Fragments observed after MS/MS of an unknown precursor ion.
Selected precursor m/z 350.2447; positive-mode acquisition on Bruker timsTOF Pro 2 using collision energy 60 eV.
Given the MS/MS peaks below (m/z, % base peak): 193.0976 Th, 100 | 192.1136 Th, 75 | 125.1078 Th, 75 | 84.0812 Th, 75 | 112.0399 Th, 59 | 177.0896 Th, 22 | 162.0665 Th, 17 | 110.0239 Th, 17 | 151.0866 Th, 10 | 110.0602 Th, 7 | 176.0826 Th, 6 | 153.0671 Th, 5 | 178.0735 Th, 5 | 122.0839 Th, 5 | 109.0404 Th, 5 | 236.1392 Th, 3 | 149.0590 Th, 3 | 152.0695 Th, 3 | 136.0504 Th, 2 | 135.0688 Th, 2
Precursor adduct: [M+H]+
Mass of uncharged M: 349.2365
The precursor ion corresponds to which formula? C19H32N3O3+
Which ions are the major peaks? 193.0976 C10H13N2O2+; 192.1136 C10H14N3O+; 125.1078 C7H13N2+; 112.0399 C5H6NO2+; 84.0812 C5H10N+
Formula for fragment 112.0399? C5H6NO2+
Going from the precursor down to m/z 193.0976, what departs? C9H19NO
What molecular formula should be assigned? C19H31N3O3
Equivalents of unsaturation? 6
Which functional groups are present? amide; pyrimidine
What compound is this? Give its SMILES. Cc1nc(C(C)(C)C)[nH]c(=O)c1C(=O)NCCOC1CCCCC1C
Give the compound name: 2-tert-butyl-4-methyl-N-{2-[(2-methylcyclohexyl)oxy]ethyl}-6-oxo-1,6-dihydropyrimidine-5-carboxamide
